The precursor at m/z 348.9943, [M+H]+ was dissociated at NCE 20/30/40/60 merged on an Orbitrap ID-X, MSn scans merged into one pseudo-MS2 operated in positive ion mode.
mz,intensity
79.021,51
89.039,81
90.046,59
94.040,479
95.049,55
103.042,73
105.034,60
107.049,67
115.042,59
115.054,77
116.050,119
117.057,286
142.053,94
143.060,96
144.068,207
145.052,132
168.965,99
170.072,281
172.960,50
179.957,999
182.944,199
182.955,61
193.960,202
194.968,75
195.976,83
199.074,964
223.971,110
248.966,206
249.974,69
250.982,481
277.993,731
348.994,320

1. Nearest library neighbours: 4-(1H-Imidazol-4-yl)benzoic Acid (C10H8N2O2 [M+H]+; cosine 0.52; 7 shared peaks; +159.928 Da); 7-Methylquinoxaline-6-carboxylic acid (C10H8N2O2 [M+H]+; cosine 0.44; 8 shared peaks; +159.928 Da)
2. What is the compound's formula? C13H9BrN4O3
3. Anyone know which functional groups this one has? imide, urea, benzene ring, aryl bromide
4. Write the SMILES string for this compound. O=C1CN(N=Cc2ncc(-c3ccc(Br)cc3)o2)C(=O)N1
5. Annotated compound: Azumolene
